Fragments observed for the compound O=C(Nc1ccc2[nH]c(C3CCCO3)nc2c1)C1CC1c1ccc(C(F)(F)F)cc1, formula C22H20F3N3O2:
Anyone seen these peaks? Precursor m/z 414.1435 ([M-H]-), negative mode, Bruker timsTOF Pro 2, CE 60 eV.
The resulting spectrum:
Major (>30%): 145.0647 [C10H9O-], 157.0643, 171.0801, 172.0875 [C10H10N3-], 201.0911, 228.0785 [C12H10N3O2-] | Moderate (5-30%): 198.0679
CCS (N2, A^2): 197.5
